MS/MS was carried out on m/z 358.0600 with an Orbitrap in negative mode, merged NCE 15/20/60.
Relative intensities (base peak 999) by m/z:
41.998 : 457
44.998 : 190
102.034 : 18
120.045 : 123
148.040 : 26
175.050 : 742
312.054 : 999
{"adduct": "[M+HCOO]-", "neutral_mass": "313.0618", "candidate_formulas": "C16H12ClN3O2 (0.0 ppm), C15H12N3O3P (+0.5 ppm), C14H8FN5O3 (+2.2 ppm), C9H9ClFN9O (+4.9 ppm); 29 CHNOPSFCl formulas within 5 ppm", "formula": "C16H12ClN3O2", "fragments": "312.054 C16H11ClN3O2-; 120.045 C7H6NO-; 41.998 CNO-", "diagnostic_ions": "41.998 = cyanate", "smiles": "O=C(NCc1nc(-c2ccc(Cl)cc2)no1)c1ccccc1", "name": "N-{[3-(4-chlorophenyl)-1,2,4-oxadiazol-5-yl]methyl}benzamide"}
